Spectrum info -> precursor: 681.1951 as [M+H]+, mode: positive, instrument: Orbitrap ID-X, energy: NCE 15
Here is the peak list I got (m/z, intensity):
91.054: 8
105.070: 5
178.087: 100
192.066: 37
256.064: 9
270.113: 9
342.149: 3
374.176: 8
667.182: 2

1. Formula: C34H36N2O9S2
2. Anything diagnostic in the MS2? 91.054 = benzyl/tropylium
3. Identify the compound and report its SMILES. COC(=O)CN(c1ccc(CN(c2ccc(OCc3ccc(C)cc3)c(C(=O)OC)c2)S(=O)(=O)Cc2ccccc2)cc1)S(C)(=O)=O
4. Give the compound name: PTP1B-IN-2
